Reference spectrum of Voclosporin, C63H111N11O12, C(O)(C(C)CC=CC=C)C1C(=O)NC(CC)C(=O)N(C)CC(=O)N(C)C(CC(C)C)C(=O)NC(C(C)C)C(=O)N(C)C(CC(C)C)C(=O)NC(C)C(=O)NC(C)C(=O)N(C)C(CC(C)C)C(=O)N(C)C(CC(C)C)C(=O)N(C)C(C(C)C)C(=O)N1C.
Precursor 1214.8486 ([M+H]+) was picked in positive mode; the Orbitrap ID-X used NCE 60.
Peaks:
- 72.044, 15.9
- 95.085, 16.0
- 100.039, 13.7
- 100.112, 100.0
- 114.091, 12.1
- 128.107, 45.6
- 150.128, 11.6
- 156.102, 15.3
- 168.139, 45.0
- 171.149, 15.7
- 182.118, 10.5
- 199.144, 14.9
